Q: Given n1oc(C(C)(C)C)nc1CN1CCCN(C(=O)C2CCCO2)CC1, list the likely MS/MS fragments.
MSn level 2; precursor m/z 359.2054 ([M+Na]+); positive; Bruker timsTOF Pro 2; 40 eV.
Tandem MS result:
s [>30%]: 168.1028 [C9H14NO2+]
m [5-30%]: 71.0482 98.0610 [C5H8NO+] 113.1086 [C6H13N2+] 137.0427 165.0551 211.1444
w [<5%]: 112.1014 [C6H12N2+]
